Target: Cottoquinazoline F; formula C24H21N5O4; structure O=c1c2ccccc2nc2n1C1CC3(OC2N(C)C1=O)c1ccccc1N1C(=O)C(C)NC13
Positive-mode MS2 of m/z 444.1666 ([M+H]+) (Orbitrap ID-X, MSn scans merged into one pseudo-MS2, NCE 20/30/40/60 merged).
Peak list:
# +++, above 30% of base peak
130.029 171.056 171.092 228.077 240.077
# ++, 5-30%
42.034 75.023 89.039 102.034 116.050 130.040 144.081 169.076 185.059 199.051 199.087 200.082 213.054 229.098 257.092
